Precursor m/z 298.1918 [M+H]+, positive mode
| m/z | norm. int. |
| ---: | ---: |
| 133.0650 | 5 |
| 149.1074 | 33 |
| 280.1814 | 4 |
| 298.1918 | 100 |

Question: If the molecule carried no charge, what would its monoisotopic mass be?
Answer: 297.1841
Question: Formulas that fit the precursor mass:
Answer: C10H25ClFN7 (+0.4 ppm), C18H23N3O (+1.4 ppm), C10H27N5O3S (+3.6 ppm); 8 CHNOPSFCl formulas within 5 ppm
Question: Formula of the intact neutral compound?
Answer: C18H23N3O
Question: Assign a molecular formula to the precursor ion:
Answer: C18H24N3O+
Question: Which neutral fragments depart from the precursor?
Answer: H2O (water) to 280.1814
Question: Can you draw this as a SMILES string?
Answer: Cc1ccc(C)c(C(=O)NCC2CCCn3cc(C)nc32)c1
Question: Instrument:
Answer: Orbitrap ID-X
Question: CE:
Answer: 20% (normalized)
